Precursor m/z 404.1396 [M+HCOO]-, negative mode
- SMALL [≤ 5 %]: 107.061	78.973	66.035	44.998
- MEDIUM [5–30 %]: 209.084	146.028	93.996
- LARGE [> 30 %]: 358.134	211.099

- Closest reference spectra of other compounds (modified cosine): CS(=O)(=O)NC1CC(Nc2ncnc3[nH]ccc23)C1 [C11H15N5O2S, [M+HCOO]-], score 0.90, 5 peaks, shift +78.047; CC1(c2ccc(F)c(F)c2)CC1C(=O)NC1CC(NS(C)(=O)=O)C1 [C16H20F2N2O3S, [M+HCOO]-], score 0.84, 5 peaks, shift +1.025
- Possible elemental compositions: C13H26FNO7S (0.0 ppm), C17H21N5O2S (-0.6 ppm), C13H24ClF2N3O4 (-2.6 ppm), C10H24ClFN7O2P (+3.4 ppm), C9H20ClF2N9O2 (+4.9 ppm); 31 CHNOPSFCl formulas within 5 ppm
- Which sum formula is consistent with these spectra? C17H21N5O2S
- Assign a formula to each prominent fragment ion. 358.134 C17H20N5O2S-; 211.099 C12H11N4-; 209.084 C12H9N4-; 146.028 C5H8NO2S-; 93.996 CH4NO2S-
- Any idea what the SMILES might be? CS(=O)(=O)NC1CC(Nc2nc(-c3cccnc3)nc3c2CCC3)C1
- Which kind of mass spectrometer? Orbitrap ID-X
- Which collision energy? stepped or merged NCE 15/20/60
